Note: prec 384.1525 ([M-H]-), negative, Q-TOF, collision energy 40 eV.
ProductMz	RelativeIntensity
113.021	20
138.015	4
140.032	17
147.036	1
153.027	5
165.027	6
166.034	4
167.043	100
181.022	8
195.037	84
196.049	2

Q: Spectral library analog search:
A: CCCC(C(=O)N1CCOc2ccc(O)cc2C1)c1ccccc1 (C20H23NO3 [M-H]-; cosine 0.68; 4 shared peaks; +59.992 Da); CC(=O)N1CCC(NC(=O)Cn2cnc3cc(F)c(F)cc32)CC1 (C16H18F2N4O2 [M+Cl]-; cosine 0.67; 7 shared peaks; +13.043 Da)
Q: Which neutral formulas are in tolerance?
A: C21H21F2N3O2 (-1.1 ppm), C12H24FN5O8 (-2.9 ppm), C16H24F5N3S (-3.5 ppm), C15H27Cl2F2N5 (-3.6 ppm), C15H23F4N3O4 (-7.0 ppm); 85 CHNOPSFCl formulas within 10 ppm
Q: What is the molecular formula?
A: C21H21F2N3O2
Q: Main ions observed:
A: 195.037 C9H5F2N2O-; 181.022 C8H3F2N2O-; 167.043 C8H5F2N2-; 165.027 C8H3F2N2-; 153.027 C7H3F2N2-
Q: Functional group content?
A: amide, benzene ring, aryl fluoride
Q: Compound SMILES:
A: Cc1cc(C)c(CCNC(=O)Cn2c(=O)cnc3cc(F)c(F)cc32)c(C)c1
